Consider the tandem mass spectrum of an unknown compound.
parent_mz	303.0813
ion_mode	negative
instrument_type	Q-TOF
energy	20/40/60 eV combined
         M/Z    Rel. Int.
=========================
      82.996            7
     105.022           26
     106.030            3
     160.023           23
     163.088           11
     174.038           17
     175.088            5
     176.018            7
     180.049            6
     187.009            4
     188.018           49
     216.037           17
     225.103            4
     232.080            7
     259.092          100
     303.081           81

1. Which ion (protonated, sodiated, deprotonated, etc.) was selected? [M-H]-
2. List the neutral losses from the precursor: CO2 (carbon dioxide) to 259.092
3. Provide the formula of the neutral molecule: C15H16N2O3S
4. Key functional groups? carboxylic acid, amide, pyridine, thiophene
5. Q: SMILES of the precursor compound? C(c1cccs1)N(C(=O)c1cccc(C(=O)O)n1)C(C)C
